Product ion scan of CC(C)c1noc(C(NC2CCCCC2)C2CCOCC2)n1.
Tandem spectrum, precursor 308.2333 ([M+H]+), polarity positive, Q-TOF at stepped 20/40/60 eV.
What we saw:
No.	mass	I(rel)	assignment
1	97.0653	13.0	C6H9O+
2	114.0917	7.0	C6H12NO+
3	196.1710	100.0	C12H22NO+
4	308.2340	2.7	C17H30N3O2+
CCS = 175.2
